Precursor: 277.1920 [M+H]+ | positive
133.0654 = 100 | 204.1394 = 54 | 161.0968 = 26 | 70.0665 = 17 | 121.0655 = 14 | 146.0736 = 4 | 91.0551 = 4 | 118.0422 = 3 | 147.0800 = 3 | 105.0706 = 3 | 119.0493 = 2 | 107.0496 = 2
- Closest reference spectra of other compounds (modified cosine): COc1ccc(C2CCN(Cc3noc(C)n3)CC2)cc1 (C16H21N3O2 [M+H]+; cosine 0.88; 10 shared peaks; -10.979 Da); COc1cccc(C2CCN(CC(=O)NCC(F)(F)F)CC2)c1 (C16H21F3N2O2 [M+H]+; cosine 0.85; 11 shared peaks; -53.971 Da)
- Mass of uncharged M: 276.1838
- What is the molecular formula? C16H24N2O2
- What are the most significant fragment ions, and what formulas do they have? 204.1394 C13H18NO+; 161.0968 C11H13O+; 133.0654 C9H9O+
- Tentative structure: CNC(=O)CCN1CCC(c2ccc(OC)cc2)CC1
- MS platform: Bruker timsTOF Pro 2
- Collision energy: 40 eV
- CCS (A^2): 172.2
